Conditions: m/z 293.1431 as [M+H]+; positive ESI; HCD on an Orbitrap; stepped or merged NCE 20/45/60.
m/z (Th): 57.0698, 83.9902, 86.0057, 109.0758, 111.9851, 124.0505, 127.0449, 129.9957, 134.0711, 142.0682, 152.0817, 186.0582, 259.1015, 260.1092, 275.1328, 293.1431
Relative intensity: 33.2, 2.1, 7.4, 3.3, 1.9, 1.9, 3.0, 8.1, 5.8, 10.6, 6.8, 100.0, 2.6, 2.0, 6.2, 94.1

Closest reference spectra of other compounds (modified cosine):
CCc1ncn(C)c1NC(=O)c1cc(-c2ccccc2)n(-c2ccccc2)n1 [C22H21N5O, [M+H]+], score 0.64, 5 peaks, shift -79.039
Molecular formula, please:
C14H20N4OS
Losses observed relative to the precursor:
H2O (water) to 275.1328
Do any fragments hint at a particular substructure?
57.0698 = butyl cation
Enter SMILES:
CCc1nn(C)cc1NC(=O)c1csc(C(C)(C)C)n1
Known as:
2-tert-butyl-N-(3-ethyl-1-methyl-1H-pyrazol-4-yl)-1,3-thiazole-4-carboxamide
